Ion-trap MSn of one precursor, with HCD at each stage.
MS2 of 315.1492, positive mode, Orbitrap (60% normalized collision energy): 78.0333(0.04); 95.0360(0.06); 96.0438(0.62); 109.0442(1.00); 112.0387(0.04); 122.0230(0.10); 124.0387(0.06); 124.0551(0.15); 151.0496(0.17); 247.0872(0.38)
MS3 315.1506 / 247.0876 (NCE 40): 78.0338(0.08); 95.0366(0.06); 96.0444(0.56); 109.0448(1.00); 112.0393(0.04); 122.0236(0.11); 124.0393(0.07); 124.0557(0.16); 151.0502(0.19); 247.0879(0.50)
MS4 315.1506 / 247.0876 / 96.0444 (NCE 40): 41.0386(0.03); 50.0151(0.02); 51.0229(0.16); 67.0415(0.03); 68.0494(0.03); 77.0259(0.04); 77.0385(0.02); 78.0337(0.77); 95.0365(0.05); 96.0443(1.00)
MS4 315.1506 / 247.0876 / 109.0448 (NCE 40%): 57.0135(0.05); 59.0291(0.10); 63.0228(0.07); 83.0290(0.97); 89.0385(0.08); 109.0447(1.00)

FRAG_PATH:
C18H20FN2O2+, minus C5H8 gives C13H12FN2O2+, minus C8H6FNO gives C5H6NO+
C18H20FN2O2+, minus C5H8 gives C13H12FN2O2+, minus C6H6N2O2 gives C7H6F+
Q: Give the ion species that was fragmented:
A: [M+H]+
Q: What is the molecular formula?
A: C18H19FN2O2
Q: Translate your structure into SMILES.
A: O=C(NCc1ccc(F)cc1)c1ccnc(OC2CCCC2)c1
